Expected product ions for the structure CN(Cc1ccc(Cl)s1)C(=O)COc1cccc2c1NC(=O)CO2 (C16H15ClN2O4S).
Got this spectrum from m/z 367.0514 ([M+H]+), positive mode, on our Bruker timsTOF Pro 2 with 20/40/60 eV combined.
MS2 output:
strong (>30%): 130.9720 [C5H4ClS+]
medium (5-30%): 131.0620 187.0892 117.0708 131.0298 108.0432 [C6H6NO+] 94.9947 [C5H3S+] 206.0487 206.0420 190.0842 106.0312
weak (<5%): 150.0540 [C8H8NO2+] 137.0704 136.0393 [C7H6NO2+]
Collision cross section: 200.6
